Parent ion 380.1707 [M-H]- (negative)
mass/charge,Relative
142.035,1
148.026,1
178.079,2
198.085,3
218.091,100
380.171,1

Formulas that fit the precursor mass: C18H22F3N5O (+0.9 ppm), C10H26F3N7O3S (+2.6 ppm), C16H27N7S2 (+2.7 ppm), C15H28F5NO2S (+4.9 ppm), C14H29Cl2N7O (-8.1 ppm); 60 CHNOPSFCl formulas within 10 ppm. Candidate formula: C18H22F3N5O. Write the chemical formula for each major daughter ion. 218.091 C9H11F3N3-. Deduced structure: Cc1cc(CNC(=O)N2CCCC(c3ncc(C(F)(F)F)[nH]3)C2)cc(C)n1. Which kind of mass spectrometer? Bruker timsTOF Pro 2. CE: 20/40/60 eV combined. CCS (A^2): 188.4.
